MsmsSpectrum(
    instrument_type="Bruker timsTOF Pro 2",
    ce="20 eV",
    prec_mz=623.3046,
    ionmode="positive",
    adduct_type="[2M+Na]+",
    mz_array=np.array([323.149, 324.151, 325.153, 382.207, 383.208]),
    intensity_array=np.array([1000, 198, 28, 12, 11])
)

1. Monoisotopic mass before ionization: 300.1586
2. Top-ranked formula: C16H20N4O2
3. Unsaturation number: 9
